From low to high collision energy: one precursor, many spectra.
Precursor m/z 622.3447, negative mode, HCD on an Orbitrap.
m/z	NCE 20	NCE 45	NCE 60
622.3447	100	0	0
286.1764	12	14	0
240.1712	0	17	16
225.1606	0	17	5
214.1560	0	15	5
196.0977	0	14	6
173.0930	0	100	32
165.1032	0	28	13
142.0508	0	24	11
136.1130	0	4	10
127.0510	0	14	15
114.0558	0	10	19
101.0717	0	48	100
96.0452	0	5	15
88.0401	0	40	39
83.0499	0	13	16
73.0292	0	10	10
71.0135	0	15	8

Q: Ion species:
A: [M-H]-
Q: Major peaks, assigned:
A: 73.0292 C3H5O2-; 71.0135 C3H3O2-
Q: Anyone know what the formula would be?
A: C30H49N5O9
Q: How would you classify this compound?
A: Peptidomimetics / Depsipeptides
Q: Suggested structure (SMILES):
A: CCC(C)C1NC(=O)C2CCCN2C(=O)C(CC(C)C(=O)O)OC(=O)CCNC(=O)C(C)N(C)C(=O)C(C(C)C)N(C)C1=O
Q: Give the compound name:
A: Destruxin D
Q: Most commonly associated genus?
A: Metarhizium
